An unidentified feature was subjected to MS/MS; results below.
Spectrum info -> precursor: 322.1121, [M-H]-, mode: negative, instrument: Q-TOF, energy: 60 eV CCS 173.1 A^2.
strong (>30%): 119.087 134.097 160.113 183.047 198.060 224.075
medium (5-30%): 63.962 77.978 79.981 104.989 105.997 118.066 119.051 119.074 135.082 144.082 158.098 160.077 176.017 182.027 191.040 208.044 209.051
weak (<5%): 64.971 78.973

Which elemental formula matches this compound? C16H21NO4S. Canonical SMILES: CC(C)c1cccc(S(=O)(=O)N2C3CCC2C(C(=O)O)C3)c1. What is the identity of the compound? 7-[3-(propan-2-yl)benzenesulfonyl]-7-azabicyclo[2.2.1]heptane-2-carboxylic acid.
